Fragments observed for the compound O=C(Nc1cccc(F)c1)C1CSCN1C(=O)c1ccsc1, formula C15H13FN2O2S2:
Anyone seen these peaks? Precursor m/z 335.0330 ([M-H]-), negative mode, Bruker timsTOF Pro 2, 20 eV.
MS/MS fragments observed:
dominant: 289.045 [C14H10FN2O2S-]
intermediate: 110.041 [C6H5FN-], 152.018 [C7H6NOS-], 177.997 [C8H4NO2S-], 196.024 [C9H7FNOS-], 335.034 [C15H12FN2O2S2-]
minor: 162.036 [C9H5FNO-], 223.985 [C9H6NO2S2-]
CCS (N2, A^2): 174.8
